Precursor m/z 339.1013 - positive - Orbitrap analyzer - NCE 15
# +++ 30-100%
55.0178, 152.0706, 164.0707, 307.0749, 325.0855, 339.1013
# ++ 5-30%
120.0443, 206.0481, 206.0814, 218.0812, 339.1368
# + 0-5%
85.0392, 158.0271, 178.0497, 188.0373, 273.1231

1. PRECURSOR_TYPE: [M+H]+
2. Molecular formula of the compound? C15H18N2O5S
3. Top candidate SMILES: C1CC1S(=O)(=O)N1CC(C(=O)Nc2ccc(C(=O)OC)cc2)C1
